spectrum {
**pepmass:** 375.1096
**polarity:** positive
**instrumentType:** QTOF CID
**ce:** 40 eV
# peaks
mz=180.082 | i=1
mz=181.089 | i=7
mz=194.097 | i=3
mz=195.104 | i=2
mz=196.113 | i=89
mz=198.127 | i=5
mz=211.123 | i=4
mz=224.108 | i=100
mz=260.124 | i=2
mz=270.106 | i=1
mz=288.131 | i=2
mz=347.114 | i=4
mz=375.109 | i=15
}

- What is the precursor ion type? [M+H]+
- Formula: C18H16F2N4OS
- Proposed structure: Cc1ccc2nc3c(c(C(=O)Nc4nnc(C(F)F)s4)c2c1)CCCC3
